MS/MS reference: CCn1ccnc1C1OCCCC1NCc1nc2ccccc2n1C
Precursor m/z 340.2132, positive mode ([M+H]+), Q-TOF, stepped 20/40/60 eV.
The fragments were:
strong (>30%): 145.077 179.119 208.145 340.215
medium (5-30%): 109.077 133.077 151.087 181.134
weak (<5%): 81.045 82.053 111.092 123.092 137.072 149.108 177.103
